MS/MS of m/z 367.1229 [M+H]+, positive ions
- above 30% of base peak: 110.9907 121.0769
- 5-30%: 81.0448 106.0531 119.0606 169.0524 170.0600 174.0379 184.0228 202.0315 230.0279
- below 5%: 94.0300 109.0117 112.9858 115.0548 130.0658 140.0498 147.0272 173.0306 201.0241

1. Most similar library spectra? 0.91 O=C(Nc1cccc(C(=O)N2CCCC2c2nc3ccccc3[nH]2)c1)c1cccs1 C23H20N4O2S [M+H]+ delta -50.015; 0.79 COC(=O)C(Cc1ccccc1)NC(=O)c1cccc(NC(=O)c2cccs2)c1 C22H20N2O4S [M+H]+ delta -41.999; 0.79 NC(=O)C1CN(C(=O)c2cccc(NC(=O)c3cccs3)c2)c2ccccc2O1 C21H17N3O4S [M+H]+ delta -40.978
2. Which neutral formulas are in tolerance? C19H18N4O2S (+1.6 ppm), C12H21ClFN6O2P (+5.5 ppm), C16H22N4O2S2 (-7.6 ppm), C11H16F6N4O3 (+8.1 ppm); 125 CHNOPSFCl formulas within 10 ppm
3. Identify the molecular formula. C19H18N4O2S
4. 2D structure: O=C(Nc1cccc(C(=O)N2CCCC2c2ncc[nH]2)c1)c1cccs1
5. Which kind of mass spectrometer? Bruker timsTOF Pro 2
6. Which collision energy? 60 eV
7. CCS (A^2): 186.4
